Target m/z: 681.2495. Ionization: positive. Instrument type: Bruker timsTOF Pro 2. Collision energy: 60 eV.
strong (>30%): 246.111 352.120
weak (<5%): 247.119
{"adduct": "[2M+Na]+", "formula": "C15H23NO5S", "rdbe": "5", "name": "rac-(3aR,6aS)-1-[2-(cyclopropanesulfonyl)-2-methylpropanoyl]-octahydrocyclopenta[b]pyrrole-3a-carboxylic acid", "smiles": "CC(C)(C(=O)N1CCC2(C(=O)O)CCCC12)S(=O)(=O)C1CC1"}
